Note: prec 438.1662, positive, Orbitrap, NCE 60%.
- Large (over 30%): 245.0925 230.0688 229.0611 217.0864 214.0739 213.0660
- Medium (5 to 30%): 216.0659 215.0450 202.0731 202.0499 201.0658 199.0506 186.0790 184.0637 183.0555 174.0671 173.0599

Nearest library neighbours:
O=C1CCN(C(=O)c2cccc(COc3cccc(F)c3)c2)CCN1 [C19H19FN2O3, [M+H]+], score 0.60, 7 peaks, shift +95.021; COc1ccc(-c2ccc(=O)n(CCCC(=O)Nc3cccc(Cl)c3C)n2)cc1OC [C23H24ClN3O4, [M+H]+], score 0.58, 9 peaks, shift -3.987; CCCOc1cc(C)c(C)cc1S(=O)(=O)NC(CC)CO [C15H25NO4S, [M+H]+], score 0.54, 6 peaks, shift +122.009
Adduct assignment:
[M+H]+
Formulas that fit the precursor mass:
C23H23N3O6 (+0.5 ppm), C19H27F4N3S2 (+1.5 ppm), C16H32Cl2F2N3O2P (+2.7 ppm), C21H28NO7P (-3.2 ppm); 95 CHNOPSFCl formulas within 5 ppm
Identify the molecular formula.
C23H23N3O6
Determine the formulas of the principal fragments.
245.0925 C13H13N2O3+; 230.0688 C12H10N2O3+; 229.0611 C12H9N2O3+; 214.0739 C12H10N2O2+; 213.0660 C12H9N2O2+
Annotated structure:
COc1ccc(-c2ccc(=O)n(CC(=O)NC(Cc3ccccc3)C(=O)O)n2)cc1OC
